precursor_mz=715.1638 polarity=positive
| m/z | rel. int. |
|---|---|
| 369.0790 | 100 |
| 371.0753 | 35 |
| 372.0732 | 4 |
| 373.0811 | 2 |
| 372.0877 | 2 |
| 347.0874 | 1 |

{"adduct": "[2M+Na]+", "neutral_mass": "346.0884", "formula": "C18H16ClFN2O2", "rdbe": "11", "instrument": "Bruker timsTOF Pro 2", "collision_energy": "20 eV", "ccs": "256.3"}
